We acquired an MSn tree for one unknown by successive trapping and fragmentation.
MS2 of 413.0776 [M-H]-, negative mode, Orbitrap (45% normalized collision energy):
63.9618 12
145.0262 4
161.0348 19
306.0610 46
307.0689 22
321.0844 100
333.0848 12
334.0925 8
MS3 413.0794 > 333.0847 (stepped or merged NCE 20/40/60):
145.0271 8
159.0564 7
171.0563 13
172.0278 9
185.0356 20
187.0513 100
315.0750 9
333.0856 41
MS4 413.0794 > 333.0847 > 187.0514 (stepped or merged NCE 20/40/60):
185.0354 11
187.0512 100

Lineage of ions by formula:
C18H16F3N2O4S- -(CH4O2S)-> C17H12F3N2O2-
Question: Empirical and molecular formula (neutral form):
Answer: C18H17F3N2O4S
Question: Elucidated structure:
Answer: COc1ccc(N2CCCS2(=O)=O)cc1NC(=O)c1cccc(C(F)(F)F)c1
